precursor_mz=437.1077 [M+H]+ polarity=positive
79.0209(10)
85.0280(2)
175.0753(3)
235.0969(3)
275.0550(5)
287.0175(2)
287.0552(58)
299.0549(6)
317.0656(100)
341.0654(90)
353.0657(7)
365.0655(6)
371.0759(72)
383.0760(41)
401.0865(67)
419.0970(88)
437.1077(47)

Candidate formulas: C20H20O11 (-0.3 ppm), C30H13FN2O (-1.8 ppm), C16H18FN8O2PS (+2.1 ppm), C16H22ClFN4O5S (+4.8 ppm); 149 CHNOPSFCl formulas within 5 ppm
Molecular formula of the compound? C20H20O11
Formula, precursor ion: C20H21O11+
Assign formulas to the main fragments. 419.0970 C20H19O10+; 401.0865 C20H17O9+; 383.0760 C20H15O8+; 371.0759 C19H15O8+; 353.0657 C19H13O7+; 341.0654 C18H13O7+; 317.0656 C16H13O7+; 287.0552 C15H11O6+
Molecule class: Benzopyrans
Biosynthetic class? Shikimates and Phenylpropanoids / Xanthones
SMILES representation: COc1cc2c(=O)c3c(O)c(C4OC(CO)C(O)C(O)C4O)c(O)cc3oc2cc1O
What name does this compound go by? 7-O-Methylmangiferin
MS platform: Orbitrap ID-X
Energy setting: NCE 15%
